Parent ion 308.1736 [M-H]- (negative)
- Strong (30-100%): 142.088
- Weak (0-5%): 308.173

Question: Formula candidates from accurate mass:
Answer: C14H23N5O3 (+2.5 ppm), C14H31NO2S2 (+4.1 ppm), C14H23F4N3 (-6.3 ppm), C9H21F2N9O (-9.2 ppm); 13 CHNOPSFCl formulas within 10 ppm
Question: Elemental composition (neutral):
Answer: C14H23N5O3
Question: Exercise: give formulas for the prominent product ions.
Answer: 142.088 C7H12NO2-
Question: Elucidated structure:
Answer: CCc1nncn1CCNC(=O)N1CCC(C)(C(=O)O)CC1
Question: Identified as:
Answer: 1-{[2-(3-ethyl-4H-1,2,4-triazol-4-yl)ethyl]carbamoyl}-4-methylpiperidine-4-carboxylic acid
Question: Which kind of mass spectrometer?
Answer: Bruker timsTOF Pro 2
Question: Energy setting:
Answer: stepped 20/40/60 eV
Question: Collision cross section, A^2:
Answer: 172.0
